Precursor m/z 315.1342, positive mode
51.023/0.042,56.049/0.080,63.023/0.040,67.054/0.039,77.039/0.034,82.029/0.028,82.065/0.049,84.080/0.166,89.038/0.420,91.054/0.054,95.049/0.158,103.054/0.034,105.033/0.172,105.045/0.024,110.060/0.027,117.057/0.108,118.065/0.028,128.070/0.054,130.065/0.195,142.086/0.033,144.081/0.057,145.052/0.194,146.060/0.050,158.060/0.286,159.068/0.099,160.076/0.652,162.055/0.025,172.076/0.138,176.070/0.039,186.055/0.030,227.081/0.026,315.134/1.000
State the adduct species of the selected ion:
[M+H]+
Deduce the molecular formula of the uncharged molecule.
C17H18N2O4
Ion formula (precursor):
C17H19N2O4+
SMILES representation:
Cn1c(C(=O)N2CCCC(C(=O)O)C2)cc(=O)c2ccccc21
Instrument:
Orbitrap ID-X, MSn scans merged into one pseudo-MS2
Which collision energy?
NCE 20/40/60 merged
